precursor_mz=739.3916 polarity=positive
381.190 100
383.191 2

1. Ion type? [2M+Na]+
2. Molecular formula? C19H26N4O3
3. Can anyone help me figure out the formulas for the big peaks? 381.190 C19H26N4NaO3+
4. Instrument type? Bruker timsTOF Pro 2
5. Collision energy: 20/40/60 eV combined
6. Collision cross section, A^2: 271.4
